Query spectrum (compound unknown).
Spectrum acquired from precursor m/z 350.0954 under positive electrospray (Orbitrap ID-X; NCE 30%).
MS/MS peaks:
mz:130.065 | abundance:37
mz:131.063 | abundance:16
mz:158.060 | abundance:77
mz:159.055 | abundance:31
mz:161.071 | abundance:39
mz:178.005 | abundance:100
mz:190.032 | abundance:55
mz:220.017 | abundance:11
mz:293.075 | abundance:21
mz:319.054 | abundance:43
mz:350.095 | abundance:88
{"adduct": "[M+H]+", "neutral_mass": "349.0885", "precursor_ion": "C19H16N3O2S+", "fragments": "319.054 C18H11N2O2S+, 190.032 C10H8NOS+, 161.071 C9H9N2O+, 158.060 C10H8NO+, 130.065 C9H8N+", "formula": "C19H15N3O2S", "rdbe": "14", "groups": "thioether, benzene ring, pyridine, pyrimidine", "name": "3-methyl-2-{[(2-oxo-1,2-dihydro-4-quinolinyl)methyl]sulfanyl}-4(3H)-quinazolinone", "smiles": "Cn1c(SCc2cc(=O)[nH]c3ccccc23)nc2ccccc2c1=O"}
